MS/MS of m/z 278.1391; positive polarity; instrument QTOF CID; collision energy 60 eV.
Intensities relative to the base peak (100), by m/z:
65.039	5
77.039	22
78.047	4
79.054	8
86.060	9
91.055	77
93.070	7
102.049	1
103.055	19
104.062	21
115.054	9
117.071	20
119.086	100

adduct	[M+H]+
formula	C15H19NO4
smiles	Cc1ccc(C)c(CC(=O)N2CCOC(C(=O)O)C2)c1
name	4-[2-(2,5-dimethylphenyl)acetyl]morpholine-2-carboxylic acid
